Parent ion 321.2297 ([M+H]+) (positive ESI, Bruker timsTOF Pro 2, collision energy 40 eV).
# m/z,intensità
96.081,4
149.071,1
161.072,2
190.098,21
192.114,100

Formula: C17H28N4O2
Rdbe: 6
Smiles: CC1CC(CNC(=O)c2c[nH]c(C3CCN(C)CC3)n2)C(C)O1
Name: N-[(2,5-dimethyloxolan-3-yl)methyl]-2-(1-methylpiperidin-4-yl)-1H-imidazole-4-carboxamide
